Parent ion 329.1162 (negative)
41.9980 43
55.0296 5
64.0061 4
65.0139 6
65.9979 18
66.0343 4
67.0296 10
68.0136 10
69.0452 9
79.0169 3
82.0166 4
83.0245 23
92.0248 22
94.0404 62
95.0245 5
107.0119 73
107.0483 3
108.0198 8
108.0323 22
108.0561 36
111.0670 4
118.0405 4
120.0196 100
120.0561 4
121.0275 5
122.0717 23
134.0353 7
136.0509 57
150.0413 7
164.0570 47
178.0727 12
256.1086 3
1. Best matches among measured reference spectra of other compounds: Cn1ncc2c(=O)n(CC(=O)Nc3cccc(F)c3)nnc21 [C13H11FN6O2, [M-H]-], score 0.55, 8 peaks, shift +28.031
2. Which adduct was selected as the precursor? [M-H]-
3. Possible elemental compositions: C18H14N6O (+1.7 ppm), C15H15FN6O2 (-1.7 ppm), C14H22N2O5S (-4.4 ppm); 34 CHNOPSFCl formulas within 5 ppm
4. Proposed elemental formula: C15H15FN6O2
5. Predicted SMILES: CCn1nnc2c(=O)n(CC(=O)NCc3ccc(F)cc3)cnc21
6. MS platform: Orbitrap ID-X
7. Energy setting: NCE 60
